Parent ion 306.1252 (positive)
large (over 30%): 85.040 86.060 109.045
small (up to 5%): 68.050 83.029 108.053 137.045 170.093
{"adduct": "[M+H]+", "formula": "C15H16FN3O3", "smiles": "Cc1nnc(C2COCCN2C(=O)Cc2ccc(F)cc2)o1", "instrument": "Bruker timsTOF Pro 2", "collision_energy": "40 eV", "ccs": "166.1"}
